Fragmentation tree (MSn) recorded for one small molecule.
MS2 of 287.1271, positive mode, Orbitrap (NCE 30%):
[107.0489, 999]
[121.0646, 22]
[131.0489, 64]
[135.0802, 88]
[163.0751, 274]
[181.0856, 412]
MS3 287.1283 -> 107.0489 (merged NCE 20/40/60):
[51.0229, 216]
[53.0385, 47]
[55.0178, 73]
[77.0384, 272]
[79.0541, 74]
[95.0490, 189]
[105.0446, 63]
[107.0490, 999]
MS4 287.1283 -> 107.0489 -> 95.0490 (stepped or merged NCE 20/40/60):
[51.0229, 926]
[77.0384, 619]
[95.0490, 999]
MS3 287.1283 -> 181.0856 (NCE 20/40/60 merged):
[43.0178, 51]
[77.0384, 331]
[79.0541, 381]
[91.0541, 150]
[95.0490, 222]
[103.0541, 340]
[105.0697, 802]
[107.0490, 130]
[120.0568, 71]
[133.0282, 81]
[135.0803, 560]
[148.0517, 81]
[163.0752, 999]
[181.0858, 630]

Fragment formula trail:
C17H19O4+ -(C10H12O3)-> C7H7O+ -(C)-> C6H7O+
C17H19O4+ -(C7H6O)-> C10H13O3+
What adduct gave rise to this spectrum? [M+H]+. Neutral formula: C17H18O4. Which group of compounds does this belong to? Phenylpropanoids and polyketides / Linear 1,3-diarylpropanoids. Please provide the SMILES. COc1cccc(OC)c1C(=O)CCc1ccc(O)cc1. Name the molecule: 1-(2,6-dimethoxyphenyl)-3-(4-hydroxyphenyl)propan-1-one.
